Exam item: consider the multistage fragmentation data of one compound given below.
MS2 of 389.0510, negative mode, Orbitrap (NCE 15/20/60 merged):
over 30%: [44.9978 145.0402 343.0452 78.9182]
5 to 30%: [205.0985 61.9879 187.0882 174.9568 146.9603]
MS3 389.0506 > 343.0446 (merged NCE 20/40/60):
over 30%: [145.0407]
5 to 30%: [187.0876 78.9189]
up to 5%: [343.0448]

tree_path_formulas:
C18H18BrN2O3- -(CH2O2)-> C17H16BrN2O-
Adduct	[M+HCOO]-
Formula	C17H17BrN2O
Smiles	CCCN1C(=O)c2ccccc2NC1c1ccc(Br)cc1
Name	2-(4-bromophenyl)-3-propyl-2,3-dihydroquinazolin-4(1H)-one
